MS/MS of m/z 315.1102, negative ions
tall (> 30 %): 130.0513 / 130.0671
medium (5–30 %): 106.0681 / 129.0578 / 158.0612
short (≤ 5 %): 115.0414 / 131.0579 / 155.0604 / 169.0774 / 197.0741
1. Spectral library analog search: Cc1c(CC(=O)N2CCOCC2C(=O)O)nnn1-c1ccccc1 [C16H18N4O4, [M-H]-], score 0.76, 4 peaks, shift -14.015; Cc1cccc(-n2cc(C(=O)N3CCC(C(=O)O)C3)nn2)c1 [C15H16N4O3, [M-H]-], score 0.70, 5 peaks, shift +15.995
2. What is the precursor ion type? [M-H]-
3. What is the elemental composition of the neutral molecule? C15H16N4O4
4. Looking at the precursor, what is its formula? C15H15N4O4-
5. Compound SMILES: n1nn(-c2cccc(C)c2)cc1C(=O)N1CCOC(C(=O)O)C1
6. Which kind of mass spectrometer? Bruker timsTOF Pro 2
7. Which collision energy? 60 eV
8. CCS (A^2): 174.9
